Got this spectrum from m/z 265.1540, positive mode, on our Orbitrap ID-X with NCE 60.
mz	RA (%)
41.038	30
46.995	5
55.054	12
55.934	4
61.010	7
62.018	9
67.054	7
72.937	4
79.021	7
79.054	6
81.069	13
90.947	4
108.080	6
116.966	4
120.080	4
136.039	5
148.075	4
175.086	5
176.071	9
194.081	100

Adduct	[M+H]+
Formula	C14H20N2O3
Fragments	194.081 C10H12NO3+, 55.054 C4H7+, 41.038 C3H5+
Groups	amide; alcohol; pyridine
Smiles	Cc1cc(=O)c(C(=O)NC(C)(C)CO)cn1C1CC1
